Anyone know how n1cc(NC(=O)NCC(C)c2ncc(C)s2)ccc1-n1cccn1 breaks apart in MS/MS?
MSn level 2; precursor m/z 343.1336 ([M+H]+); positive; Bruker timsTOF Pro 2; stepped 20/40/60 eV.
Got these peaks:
strong (>30%): 187.0623
medium (5-30%): 117.0579 119.0245 128.0534 140.0536 157.0802 158.0483 183.0595
weak (<5%): 73.0108 91.0294 113.0296 132.0544 133.0402 160.0520 161.0826
CCS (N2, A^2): 185.9
